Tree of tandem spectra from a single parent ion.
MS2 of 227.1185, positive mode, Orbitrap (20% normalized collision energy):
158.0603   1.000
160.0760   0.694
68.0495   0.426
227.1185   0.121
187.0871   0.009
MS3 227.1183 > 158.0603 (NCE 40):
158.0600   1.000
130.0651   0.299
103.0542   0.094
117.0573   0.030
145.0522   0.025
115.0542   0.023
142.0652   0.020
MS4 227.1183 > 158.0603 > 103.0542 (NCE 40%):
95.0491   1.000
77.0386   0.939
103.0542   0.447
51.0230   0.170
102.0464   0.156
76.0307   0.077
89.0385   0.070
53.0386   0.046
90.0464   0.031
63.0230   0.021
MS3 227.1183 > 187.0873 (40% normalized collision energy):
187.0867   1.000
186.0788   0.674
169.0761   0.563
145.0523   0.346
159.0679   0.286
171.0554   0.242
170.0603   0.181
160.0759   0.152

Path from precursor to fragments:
C14H15N2O+ -(C4H7N)-> C10H8NO+ -(C2HNO)-> C8H7+
C14H15N2O+ -(C3H4)-> C11H11N2O+
ADDUCT	[M+H]+
FORMULA	C14H14N2O
SMILES	C(#C)CN(C)Cc1ccc(O)c2ncccc12
